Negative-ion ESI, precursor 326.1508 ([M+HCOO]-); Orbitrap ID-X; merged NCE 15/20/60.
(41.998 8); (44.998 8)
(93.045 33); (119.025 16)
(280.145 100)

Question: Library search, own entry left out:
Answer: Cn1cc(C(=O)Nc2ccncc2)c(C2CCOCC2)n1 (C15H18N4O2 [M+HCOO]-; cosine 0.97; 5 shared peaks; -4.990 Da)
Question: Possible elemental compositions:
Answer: C17H19N3O (-0.8 ppm), C9H23N5O3S (+1.6 ppm), C9H21ClFN7 (-1.8 ppm), C14H20FN3O2 (-4.8 ppm); 7 CHNOPSFCl formulas within 5 ppm
Question: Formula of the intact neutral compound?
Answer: C17H19N3O
Question: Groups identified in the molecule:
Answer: urea; benzene ring; pyridine; pyrrolidine
Question: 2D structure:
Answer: O=C(Nc1ccncc1)N1CCC(Cc2ccccc2)C1
